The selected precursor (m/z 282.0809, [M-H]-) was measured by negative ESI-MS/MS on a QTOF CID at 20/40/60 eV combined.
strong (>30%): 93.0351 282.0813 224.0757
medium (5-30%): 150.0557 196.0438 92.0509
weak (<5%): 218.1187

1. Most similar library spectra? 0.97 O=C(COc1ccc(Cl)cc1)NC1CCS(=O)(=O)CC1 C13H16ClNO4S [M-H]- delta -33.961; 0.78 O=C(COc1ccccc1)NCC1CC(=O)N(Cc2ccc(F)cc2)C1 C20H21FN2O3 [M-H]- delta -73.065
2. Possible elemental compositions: C13H17NO4S (+1.2 ppm), C8H18ClN5O2S (+4.2 ppm), C15H19Cl2N (-4.5 ppm), C7H18N5O3PS (+4.9 ppm), C10H16ClF2N3O2 (-6.1 ppm); 28 CHNOPSFCl formulas within 10 ppm
3. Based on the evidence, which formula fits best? C13H17NO4S
4. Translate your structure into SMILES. O=C(COc1ccccc1)NC1CCS(=O)(=O)CC1
